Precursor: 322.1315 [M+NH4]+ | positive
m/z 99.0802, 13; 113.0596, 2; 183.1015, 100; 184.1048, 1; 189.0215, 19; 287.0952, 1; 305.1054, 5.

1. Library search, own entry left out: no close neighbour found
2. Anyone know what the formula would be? C13H20O6S
3. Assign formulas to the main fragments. 305.1054 C13H21O6S+; 183.1015 C10H15O3+
4. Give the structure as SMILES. CC1CCC(=O)CC(SCC(O)C(=O)O)CCC(=O)O1
5. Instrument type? Orbitrap ID-X
6. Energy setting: NCE 20%
